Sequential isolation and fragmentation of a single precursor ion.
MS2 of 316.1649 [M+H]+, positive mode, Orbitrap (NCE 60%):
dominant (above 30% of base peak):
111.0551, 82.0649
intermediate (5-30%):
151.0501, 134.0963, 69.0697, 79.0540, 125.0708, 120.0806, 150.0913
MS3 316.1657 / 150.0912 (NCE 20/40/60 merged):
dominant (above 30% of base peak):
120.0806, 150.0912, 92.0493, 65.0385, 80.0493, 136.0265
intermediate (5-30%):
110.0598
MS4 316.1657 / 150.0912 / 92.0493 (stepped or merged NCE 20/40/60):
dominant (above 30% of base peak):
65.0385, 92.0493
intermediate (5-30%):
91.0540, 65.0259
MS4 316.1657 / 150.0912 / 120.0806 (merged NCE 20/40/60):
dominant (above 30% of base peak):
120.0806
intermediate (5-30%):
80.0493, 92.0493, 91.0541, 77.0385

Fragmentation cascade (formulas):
C17H22N3O3+, minus C8H10N2O2 gives C9H12NO+, minus C3H6O gives C6H6N+
C17H22N3O3+, minus C8H10N2O2 gives C9H12NO+, minus CH2O gives C8H10N+
Q: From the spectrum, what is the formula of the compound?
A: C17H21N3O3
Q: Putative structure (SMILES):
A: COc1ncccc1NC(=O)CC1(n2cccc2)CCOCC1
Q: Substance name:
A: EiM08-38832
